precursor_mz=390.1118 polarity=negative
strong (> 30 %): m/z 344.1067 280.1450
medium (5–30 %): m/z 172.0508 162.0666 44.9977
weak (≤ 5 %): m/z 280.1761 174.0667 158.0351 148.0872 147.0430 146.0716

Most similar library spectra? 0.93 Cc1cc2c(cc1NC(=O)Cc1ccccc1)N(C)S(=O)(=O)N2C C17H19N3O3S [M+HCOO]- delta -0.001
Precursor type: [M+HCOO]-
MolecularFormula: C17H19N3O3S
Molecular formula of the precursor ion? C18H20N3O5S-
Give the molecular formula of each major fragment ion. 344.1067 C17H18N3O3S-, 280.1450 C17H18N3O-, 146.0716 C8H8N3-
Best-matching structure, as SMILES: CC(C(=O)Nc1ccc2c(c1)N(C)S(=O)(=O)N2C)c1ccccc1
Instrument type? Orbitrap ID-X
CE: NCE 15/20/60 merged
